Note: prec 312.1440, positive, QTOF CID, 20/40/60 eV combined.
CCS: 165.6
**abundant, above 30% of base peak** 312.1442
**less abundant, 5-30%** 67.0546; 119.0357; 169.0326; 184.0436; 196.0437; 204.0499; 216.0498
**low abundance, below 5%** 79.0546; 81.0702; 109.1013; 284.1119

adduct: [M+H]+
candidate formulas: C10H22ClN5O4 (+2.2 ppm), C14H16F3N5 (+3.0 ppm), C8H18F5N5O2 (-4.3 ppm), C11H17N7O4 (+8.1 ppm), C13H18FN5O3 (-8.5 ppm); 25 CHNOPSFCl formulas within 10 ppm
formula: C14H16F3N5
smiles: FC(F)(F)c1nc(N2CCCC2C2CCC2)c2nc[nH]c2n1
